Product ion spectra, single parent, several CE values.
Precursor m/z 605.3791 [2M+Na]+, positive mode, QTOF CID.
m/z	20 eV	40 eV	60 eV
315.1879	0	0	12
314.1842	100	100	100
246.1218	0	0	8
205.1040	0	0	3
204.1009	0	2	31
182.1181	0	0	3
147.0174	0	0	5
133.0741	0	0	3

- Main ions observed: 314.1842 C16H25N3NaO2+
- Give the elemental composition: C16H25N3O2
- Structure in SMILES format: O=C(CCc1nc(C2CCCC2)no1)N1CCCCCC1
